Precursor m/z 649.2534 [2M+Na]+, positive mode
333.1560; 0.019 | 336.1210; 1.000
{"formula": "C18H19NO4", "precursor_ion": "C36H38N2NaO8+", "instrument": "Bruker timsTOF Pro 2", "collision_energy": "40 eV", "ccs": "251.7"}
